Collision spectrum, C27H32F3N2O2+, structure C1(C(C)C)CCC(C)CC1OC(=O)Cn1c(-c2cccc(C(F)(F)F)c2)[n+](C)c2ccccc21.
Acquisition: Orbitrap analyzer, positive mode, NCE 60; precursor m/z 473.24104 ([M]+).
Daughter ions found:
275.07941 (10, C15H10F3N2+), 276.08652 (5, C15H11F3N2+), 277.09488 (3, C15H12F3N2+), 289.09518 (24, C16H12F3N2+), 335.05249 (2), 335.10043 (100, C17H14F3N2O2+)
